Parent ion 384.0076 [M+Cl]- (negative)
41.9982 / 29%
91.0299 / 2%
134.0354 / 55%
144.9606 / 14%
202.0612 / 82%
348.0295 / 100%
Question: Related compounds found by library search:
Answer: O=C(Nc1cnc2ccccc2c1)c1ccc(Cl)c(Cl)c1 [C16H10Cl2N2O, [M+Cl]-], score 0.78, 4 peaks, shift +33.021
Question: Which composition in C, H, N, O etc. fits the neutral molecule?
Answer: C16H13Cl2N3O2
Question: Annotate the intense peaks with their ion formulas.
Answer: 348.0295 C16H12Cl2N3O2-, 202.0612 C10H8N3O2-, 144.9606 C6H3Cl2-, 134.0354 C6H4N3O-, 41.9982 CNO-
Question: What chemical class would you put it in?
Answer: Benzenoids > Benzene and substituted derivatives > Benzoic acids and derivatives
Question: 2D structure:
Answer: C1CC1C(=O)Nc1cc(NC(=O)c2c(Cl)cccc2Cl)ccn1
Question: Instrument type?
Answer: Orbitrap ID-X, MSn scans merged into one pseudo-MS2
Question: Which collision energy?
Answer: merged NCE 15/20/40/60
